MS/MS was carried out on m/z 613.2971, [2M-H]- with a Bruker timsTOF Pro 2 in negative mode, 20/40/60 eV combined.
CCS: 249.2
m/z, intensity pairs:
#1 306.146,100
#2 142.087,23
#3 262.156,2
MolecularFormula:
C15H21N3O4
2D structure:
C1CCCCC1(NC(=O)CCc1nc(C2CC2)no1)C(=O)O
